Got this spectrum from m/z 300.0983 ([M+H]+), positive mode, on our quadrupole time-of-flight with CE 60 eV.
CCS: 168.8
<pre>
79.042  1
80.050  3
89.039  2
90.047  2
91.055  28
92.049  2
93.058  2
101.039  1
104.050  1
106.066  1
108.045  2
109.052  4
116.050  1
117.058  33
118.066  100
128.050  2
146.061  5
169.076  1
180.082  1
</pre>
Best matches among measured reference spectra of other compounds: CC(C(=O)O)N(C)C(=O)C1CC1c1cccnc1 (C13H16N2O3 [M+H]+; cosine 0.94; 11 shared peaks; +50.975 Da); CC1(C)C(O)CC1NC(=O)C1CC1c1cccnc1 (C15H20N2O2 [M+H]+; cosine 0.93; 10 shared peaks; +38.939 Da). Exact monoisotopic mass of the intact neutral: 299.0906. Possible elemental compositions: C15H13N3O4 (+1.4 ppm), C14H18ClNO4 (-4.7 ppm), C10H13F4N3O3 (+5.7 ppm), C10H19F2N3OS2 (-9.2 ppm); 40 CHNOPSFCl formulas within 10 ppm. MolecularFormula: C15H13N3O4. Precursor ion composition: C15H14N3O4+. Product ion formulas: 118.066 C8H8N+, 117.058 C8H7N+, 91.055 C7H7+. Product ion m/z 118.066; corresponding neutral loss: C7H6N2O4. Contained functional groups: amide, phenol, nitro, benzene ring, pyridine. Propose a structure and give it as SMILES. O=C(Nc1ccc(O)c([N+](=O)[O-])c1)C1CC1c1cccnc1.
